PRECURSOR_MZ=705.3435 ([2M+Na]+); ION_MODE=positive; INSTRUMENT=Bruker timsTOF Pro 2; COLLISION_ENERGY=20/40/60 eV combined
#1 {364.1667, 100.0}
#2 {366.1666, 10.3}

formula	C16H27N3O3S
